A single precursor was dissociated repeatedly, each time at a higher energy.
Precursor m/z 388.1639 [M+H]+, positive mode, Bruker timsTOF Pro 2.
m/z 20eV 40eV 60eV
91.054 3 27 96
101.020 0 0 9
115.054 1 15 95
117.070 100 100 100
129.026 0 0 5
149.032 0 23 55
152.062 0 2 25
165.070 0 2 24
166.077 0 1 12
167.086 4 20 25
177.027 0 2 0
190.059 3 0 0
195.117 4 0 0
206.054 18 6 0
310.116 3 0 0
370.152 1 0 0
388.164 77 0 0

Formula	C21H20F3N3O
Smiles	O=C(Cn1ccc(C(F)(F)F)n1)NCCC(c1ccccc1)c1ccccc1
Name	N-(3,3-diphenylpropyl)-2-[3-(trifluoromethyl)-1H-pyrazol-1-yl]acetamide
